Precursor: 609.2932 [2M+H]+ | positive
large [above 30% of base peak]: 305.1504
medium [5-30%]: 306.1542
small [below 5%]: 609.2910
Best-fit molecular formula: C16H20N2O4. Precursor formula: C32H41N4O8+. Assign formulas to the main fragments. 305.1504 C16H21N2O4+. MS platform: Bruker timsTOF Pro 2. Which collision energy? 20 eV. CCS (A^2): 237.1.
